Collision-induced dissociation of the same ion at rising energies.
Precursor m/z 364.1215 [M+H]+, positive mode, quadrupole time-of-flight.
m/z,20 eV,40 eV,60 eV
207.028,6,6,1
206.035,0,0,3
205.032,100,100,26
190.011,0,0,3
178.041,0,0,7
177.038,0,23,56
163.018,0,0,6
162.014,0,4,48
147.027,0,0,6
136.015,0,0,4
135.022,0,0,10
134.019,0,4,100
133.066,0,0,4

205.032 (C11H9O2S+) rules the low-energy spectrum, and 134.019 (C8H6S+) rules the high-energy one.
1. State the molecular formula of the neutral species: C18H21NO5S
2. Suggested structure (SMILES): COc1ccc2sc(C(=O)N(CC(=O)O)C3CCOCC3)c(C)c2c1
